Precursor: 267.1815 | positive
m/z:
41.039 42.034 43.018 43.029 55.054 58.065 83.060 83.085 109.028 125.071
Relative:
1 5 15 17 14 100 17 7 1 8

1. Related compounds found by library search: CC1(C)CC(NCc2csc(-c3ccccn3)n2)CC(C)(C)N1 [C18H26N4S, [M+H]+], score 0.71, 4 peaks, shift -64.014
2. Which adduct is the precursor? [M+H]+
3. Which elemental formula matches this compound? C13H22N4O2
4. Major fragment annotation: 83.060 C4H7N2+; 58.065 C3H8N+; 43.029 CH3N2+
5. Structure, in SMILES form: Cc1nc(C(C)(C)NC(=O)NCC2CCCC2)no1
6. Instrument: Orbitrap ID-X
7. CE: NCE 60%
